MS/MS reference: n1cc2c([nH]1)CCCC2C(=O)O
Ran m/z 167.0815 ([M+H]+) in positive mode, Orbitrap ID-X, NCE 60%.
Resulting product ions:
{121.076, 100} C7H9N2+, {106.052, 5} C6H6N2+, {105.044, 5} C6H5N2+, {104.049, 9} C7H6N+, {95.073, 14}, {95.049, 21}, {94.065, 68} C6H8N+, {93.044, 11} C5H5N2+, {81.057, 12}, {81.044, 19} C4H5N2+, {80.049, 16} C5H6N+, {77.038, 5}, {67.054, 15} C5H7+, {67.041, 9}, {54.034, 5}, {53.038, 9} C4H5+
